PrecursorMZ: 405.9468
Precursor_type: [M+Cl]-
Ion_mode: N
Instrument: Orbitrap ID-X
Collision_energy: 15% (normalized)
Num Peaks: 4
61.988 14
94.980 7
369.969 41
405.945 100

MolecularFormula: C9H11FIN3O4. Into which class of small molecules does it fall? Pyrimidine nucleosides / Pyrimidine 2-deoxyribonucleosides. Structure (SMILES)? Nc1nc(=O)n(C2OC(CO)C(O)C2F)cc1I. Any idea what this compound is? Fiacitabine.
